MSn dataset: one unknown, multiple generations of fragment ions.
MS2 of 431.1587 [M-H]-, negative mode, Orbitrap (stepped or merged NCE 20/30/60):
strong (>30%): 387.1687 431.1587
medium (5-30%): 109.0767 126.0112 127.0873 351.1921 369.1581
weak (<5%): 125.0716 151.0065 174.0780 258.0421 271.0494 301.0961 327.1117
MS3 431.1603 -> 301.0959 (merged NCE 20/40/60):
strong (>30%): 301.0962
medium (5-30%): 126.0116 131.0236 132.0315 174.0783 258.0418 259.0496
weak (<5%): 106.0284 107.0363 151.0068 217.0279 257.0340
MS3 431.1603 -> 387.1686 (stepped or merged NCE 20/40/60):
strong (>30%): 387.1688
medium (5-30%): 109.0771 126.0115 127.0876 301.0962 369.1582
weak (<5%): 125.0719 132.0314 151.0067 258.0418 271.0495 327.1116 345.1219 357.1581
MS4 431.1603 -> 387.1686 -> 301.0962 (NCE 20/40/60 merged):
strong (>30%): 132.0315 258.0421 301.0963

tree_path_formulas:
C20H24ClN6O3- -(C6H10O3)-> C14H14ClN6-
C20H24ClN6O3- -(CO2)-> C19H24ClN6O- -(C5H10O)-> C14H14ClN6-
Q: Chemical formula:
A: C20H25ClN6O3
Q: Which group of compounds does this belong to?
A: Imidazopyrimidines / Purines and purine derivatives
Q: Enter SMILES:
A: CC(C)C(CO)Nc1nc(Nc2ccc(C(=O)O)c(Cl)c2)c2ncn(C(C)C)c2n1
Q: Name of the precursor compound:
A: Purvalanol B
